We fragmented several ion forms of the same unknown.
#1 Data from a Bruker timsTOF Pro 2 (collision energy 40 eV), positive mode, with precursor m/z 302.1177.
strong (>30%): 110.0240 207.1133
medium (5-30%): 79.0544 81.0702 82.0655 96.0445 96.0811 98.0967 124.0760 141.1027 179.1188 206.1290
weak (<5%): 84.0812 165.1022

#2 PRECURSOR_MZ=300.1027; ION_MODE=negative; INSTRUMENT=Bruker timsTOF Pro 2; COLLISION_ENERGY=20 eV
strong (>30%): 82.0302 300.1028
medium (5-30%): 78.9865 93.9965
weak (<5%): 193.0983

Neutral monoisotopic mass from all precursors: 301.1104 from 302.1177 as [M+H]+, 301.1100 from 300.1027 as [M-H]-.
Formula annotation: C12H19N3O4S. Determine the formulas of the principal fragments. from the [M-H]- precursor, 93.9965 CH4NO2S-, 82.0302 C4H4NO-, 78.9865 CH3O2S-. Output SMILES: Cc1cc(C(=O)N2CCCCC2CNS(C)(=O)=O)no1.
